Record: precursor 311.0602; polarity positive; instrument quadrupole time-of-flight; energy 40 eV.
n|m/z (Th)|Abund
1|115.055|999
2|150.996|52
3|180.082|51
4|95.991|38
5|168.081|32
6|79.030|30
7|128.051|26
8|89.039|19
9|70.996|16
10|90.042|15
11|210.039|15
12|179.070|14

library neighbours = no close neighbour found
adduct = [M+H]+
neutral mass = 310.0524
formula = C15H10N4O2S
rdbe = 13
smiles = s1ccc(-n2cnnn2)c1C(=O)OCC#Cc1ccccc1
